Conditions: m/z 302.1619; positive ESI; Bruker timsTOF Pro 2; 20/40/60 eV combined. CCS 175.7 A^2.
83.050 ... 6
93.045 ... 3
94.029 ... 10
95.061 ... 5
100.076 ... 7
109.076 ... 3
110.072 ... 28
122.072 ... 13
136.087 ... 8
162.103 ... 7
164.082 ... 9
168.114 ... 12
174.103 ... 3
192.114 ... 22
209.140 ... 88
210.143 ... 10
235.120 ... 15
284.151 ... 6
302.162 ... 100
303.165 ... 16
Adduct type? [M+H]+
Empirical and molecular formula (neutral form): C15H19N5O2
Write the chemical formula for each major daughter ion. 235.120 C11H15N4O2+, 209.140 C10H17N4O+, 192.114 C10H14N3O+, 122.072 C6H8N3+, 110.072 C5H8N3+
In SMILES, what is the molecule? Cc1nccc(NC2COCCC2NC(=O)c2ccc[nH]2)n1
